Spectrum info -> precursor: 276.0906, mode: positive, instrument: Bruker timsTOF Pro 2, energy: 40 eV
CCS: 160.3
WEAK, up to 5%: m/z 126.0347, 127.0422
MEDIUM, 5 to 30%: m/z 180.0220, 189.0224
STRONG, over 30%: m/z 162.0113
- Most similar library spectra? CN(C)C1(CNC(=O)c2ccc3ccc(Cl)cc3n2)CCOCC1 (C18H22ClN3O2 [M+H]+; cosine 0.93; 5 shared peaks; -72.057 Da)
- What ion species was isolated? [M+H]+
- From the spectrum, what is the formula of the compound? C14H14ClN3O
- Key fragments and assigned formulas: 189.0224 C10H6ClN2+; 162.0113 C9H5ClN+; 127.0422 C9H5N+
- Proposed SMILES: C1CN(C(=O)c2nc3ccccc3cc2Cl)CCN1
